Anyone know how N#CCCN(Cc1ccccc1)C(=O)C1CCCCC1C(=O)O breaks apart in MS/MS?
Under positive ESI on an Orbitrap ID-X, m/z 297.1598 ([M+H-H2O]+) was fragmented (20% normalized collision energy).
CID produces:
<mz_array>91.0538 253.1336 297.1604 236.1072 81.0331</mz_array>
<intensity_array>100 22 14 13 3</intensity_array>
<annotation>"C7H7+" "C16H17N2O+" "C18H21N2O2+" "C16H14NO+" "C5H5O+"</annotation>
